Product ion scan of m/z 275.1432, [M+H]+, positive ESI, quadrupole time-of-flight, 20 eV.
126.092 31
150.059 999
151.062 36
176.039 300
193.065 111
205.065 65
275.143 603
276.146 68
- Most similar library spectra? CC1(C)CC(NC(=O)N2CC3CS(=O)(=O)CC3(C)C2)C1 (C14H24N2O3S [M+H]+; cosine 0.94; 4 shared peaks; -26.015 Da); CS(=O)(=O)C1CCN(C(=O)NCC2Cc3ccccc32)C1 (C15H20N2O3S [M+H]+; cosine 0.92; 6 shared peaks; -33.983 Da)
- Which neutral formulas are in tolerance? C12H22N2O3S (+3.0 ppm), C9H21ClF2N4O (-4.6 ppm), C10H19FN6S (-6.1 ppm); 17 CHNOPSFCl formulas within 10 ppm
- Predicted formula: C12H22N2O3S
- Formula, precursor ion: C12H23N2O3S+
- Proposed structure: CC(C)=CCCNC(=O)N1CCC(S(C)(=O)=O)C1
- Best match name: 3-methanesulfonyl-N-(4-methylpent-3-en-1-yl)pyrrolidine-1-carboxamide
